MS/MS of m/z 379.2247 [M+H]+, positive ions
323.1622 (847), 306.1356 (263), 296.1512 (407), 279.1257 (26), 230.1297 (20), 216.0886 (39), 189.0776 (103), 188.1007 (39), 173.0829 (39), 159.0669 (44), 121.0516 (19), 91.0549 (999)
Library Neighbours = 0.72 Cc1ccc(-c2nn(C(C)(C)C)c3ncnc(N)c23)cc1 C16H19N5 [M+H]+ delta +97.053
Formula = C21H26N6O
Precursor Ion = C21H27N6O+
Fragments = 323.1622 C17H19N6O+, 306.1356 C17H16N5O+, 216.0886 C10H10N5O+, 159.0669 C8H7N4+, 91.0549 C7H7+
Groups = lactam; benzene ring; pyrazole; pyrimidine
Smiles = CC(C)(C)n1ncc2c(NCC3CC(=O)N(Cc4ccccc4)C3)ncnc21
Instrument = Bruker timsTOF Pro 2
Collision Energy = 40 eV
Ccs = 191.3
